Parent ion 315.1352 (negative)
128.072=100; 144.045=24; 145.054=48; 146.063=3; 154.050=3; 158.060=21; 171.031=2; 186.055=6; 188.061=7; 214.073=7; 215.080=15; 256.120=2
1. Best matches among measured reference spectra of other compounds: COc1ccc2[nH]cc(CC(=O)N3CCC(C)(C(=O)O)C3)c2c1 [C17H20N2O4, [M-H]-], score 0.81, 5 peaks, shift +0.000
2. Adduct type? [M-H]-
3. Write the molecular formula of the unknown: C17H20N2O4
4. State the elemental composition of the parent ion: C17H19N2O4-
5. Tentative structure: COc1ccc2[nH]cc(CC(=O)NC3CC(CC(=O)O)C3)c2c1
6. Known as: 2-{3-[2-(5-methoxy-1H-indol-3-yl)acetamido]cyclobutyl}acetic acid
7. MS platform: Bruker timsTOF Pro 2
8. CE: 40 eV
9. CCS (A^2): 172.0
